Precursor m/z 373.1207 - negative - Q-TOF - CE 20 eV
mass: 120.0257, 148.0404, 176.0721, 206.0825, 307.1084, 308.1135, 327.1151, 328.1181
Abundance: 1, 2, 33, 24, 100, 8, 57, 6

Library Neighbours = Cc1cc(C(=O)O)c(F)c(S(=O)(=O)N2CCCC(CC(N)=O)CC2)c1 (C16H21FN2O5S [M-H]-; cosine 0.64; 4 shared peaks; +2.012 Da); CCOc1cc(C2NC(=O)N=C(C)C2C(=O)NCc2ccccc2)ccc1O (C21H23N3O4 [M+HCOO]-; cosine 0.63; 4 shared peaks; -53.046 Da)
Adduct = [M+HCOO]-
Neutral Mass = 328.1223
Candidate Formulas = C18H17FN2O3 (+0.5 ppm), C13H26ClO5P (+5.7 ppm), C26H16 (-8.2 ppm); 59 CHNOPSFCl formulas within 10 ppm
Formula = C18H17FN2O3
Smiles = CC(O)CNC(=O)c1cccc(OCc2ccc(F)cc2C#N)c1
